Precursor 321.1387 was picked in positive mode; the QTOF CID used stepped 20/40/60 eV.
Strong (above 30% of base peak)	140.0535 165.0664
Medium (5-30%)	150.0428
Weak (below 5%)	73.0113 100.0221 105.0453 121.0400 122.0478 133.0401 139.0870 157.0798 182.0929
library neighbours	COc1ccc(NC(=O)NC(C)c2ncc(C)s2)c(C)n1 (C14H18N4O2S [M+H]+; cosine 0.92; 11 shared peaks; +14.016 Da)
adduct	[M+H]+
formula	C15H20N4O2S
groups	methoxy; urea; pyridine; thiazole
smiles	COc1ccc(NC(=O)NC(C)(C)c2nc(C)cs2)c(C)n1
name	1-(6-methoxy-2-methylpyridin-3-yl)-3-[2-(4-methyl-1,3-thiazol-2-yl)propan-2-yl]urea
